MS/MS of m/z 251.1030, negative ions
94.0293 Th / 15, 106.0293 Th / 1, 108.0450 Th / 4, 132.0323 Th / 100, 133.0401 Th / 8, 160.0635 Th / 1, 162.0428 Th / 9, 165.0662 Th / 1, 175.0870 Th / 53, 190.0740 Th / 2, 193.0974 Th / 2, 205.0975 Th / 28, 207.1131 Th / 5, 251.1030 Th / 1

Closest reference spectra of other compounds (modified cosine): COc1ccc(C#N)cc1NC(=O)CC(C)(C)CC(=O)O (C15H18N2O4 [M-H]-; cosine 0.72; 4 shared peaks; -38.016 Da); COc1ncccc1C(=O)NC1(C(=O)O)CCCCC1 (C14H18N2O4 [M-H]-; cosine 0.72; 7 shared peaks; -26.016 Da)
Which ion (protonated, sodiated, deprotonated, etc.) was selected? [M-H]-
Monoisotopic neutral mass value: 252.1110
What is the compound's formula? C12H16N2O4
Precursor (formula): C12H15N2O4-
Main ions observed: 205.0975 C11H13N2O2-; 175.0870 C10H11N2O-; 132.0323 C7H4N2O-
In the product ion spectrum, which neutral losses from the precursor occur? CH2O2 (formic acid (or H2O + CO)) to 205.0975
Annotated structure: CCCN(CC(=O)O)C(=O)c1cccnc1OC
MS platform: Orbitrap ID-X
Collision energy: 30% (normalized)
